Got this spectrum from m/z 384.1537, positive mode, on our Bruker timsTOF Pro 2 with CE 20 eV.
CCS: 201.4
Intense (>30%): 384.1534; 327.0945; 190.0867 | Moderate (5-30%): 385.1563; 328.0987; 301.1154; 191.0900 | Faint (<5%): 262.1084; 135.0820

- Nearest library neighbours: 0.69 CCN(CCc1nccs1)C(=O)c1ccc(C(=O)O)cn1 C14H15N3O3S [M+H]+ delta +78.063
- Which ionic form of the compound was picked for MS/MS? [M+Na]+
- Formula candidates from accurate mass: C24H21F2N (+0.8 ppm), C18H23N3O5 (+2.0 ppm), C17H26F2NO3P (+7.3 ppm); 66 CHNOPSFCl formulas within 10 ppm
- Chemical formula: C18H23N3O5
- Main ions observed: 327.0945 C15H16N2NaO5+, 301.1154 C14H18N2NaO4+, 190.0867 C11H12NO2+
- Total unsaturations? 9
- Structure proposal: CC(OC(=O)c1ccc(N2CCOCC2)cc1)C(=O)NC(=O)NC1CC1
